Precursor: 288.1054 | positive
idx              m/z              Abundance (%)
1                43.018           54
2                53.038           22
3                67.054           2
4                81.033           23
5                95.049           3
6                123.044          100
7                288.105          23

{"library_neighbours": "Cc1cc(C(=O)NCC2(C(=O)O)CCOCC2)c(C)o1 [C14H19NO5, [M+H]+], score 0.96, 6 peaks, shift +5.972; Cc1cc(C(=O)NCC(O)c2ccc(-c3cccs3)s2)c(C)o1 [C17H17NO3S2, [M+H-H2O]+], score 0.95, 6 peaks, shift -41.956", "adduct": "[M+H-H2O]+", "formula": "C16H19NO3S", "precursor_ion": "C16H18NO2S+", "rdbe": "8", "groups": "amide, alcohol, furan, thiophene", "smiles": "Cc1cc(C(=O)NCC2(O)CCCc3sccc32)c(C)o1", "instrument": "Orbitrap ID-X, MSn scans merged into one pseudo-MS2", "collision_energy": "merged NCE 20/30/40/60"}
